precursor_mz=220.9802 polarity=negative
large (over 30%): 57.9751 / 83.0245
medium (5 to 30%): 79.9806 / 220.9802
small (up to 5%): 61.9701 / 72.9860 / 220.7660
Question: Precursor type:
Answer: [M-H]-
Question: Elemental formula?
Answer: C4H6N4O3S2
Question: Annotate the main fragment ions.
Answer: 79.9806 H2NO2S-
Question: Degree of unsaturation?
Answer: 4
Question: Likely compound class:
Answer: Azoles / Thiadiazoles
Question: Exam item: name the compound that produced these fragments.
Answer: acetazolamide
Question: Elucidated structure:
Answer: CC(=O)Nc1nnc(S(N)(=O)=O)s1
Question: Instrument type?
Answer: Orbitrap ID-X
Question: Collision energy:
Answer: NCE 30
